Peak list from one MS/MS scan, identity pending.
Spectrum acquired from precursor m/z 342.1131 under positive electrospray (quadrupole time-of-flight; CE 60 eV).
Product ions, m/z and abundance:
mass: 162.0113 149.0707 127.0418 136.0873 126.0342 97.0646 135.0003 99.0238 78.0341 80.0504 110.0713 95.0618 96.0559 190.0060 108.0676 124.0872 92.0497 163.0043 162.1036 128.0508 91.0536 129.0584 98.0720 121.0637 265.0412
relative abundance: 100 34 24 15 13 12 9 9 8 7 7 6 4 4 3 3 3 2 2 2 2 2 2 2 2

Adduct [M+H]+ -> M = 342.1131 - 1.0073 = 341.1058 Da
Filtering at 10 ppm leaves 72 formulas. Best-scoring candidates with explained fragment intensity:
C14H17ClFN5O2 +1.0 ppm, 100%
C13H17FN5O3P +1.5 ppm, 100%
C14H19N3O5S +3.8 ppm, 100%
C17H16ClN5O +4.4 ppm, 100%
C16H16N5O2P +4.9 ppm, 100%
Coverage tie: C17H16ClN5O and C14H19N3O5S. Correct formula C17H16ClN5O, mass error +4.4 ppm, RDBE 12.
With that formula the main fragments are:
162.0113 C9H5ClN+, loss of C8H12N4O
136.0873 C7H10N3+, loss of C10H7ClN2O
127.0418 C9H5N+, loss of C8H12ClN4O
126.0342 C9H4N+, loss of C8H13ClN4O
110.0713 C5H8N3+, loss of C12H9ClN2O
80.0504 C5H6N+, loss of C12H11ClN4O
78.0341 C5H4N+, loss of C12H13ClN4O
Putative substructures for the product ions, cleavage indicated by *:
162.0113 *c1ccnc2cc(Cl)ccc12
136.0873 *C1CCc2nc(C)nn2C1
127.0418 *c1ccc2c(*)ccnc2c1
126.0342 *c1ccc2c(*)ccnc2c1
Identified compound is 7-chloro-N-{2-methyl-5H,6H,7H,8H-[1,2,4]triazolo[1,5-a]pyridin-6-yl}quinoline-4-carboxamide; C17H16ClN5O; Cc1nc2n(n1)CC(NC(=O)c1ccnc3cc(Cl)ccc13)CC2
